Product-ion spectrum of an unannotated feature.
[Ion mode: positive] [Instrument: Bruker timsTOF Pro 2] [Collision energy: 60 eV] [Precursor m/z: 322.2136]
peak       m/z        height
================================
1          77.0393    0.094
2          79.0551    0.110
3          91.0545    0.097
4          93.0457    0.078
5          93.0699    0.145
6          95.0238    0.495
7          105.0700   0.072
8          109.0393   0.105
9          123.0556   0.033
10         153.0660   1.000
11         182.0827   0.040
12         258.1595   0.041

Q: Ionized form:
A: [M+H]+
Q: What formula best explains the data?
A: C17H27N3O3
Q: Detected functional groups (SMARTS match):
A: amide; alcohol; methoxy; pyrrolidine; pyrazole
Q: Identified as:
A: 2-{1-[1-(2-methoxyethyl)-1H-pyrazole-3-carbonyl]pyrrolidin-2-yl}cyclohexan-1-ol
Q: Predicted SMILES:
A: COCCn1ccc(C(=O)N2CCCC2C2CCCCC2O)n1
